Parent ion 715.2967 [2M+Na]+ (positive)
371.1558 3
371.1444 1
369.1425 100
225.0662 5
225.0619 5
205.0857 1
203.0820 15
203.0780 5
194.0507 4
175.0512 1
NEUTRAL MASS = 346.1529
FORMULA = C18H22N2O5
PRECURSOR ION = C36H44N4NaO10+
FRAGMENTS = 369.1425 C18H22N2NaO5+; 225.0662 C13H9N2O2+; 203.0820 C11H11N2O2+
SMILES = CC1(C(=O)OCCCn2c(=O)[nH]c3ccccc3c2=O)CCOCC1
NAME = 3-(2,4-dioxo-1,2,3,4-tetrahydroquinazolin-3-yl)propyl 4-methyloxane-4-carboxylate
INSTRUMENT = Bruker timsTOF Pro 2
COLLISION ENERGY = 60 eV
CCS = 257.8
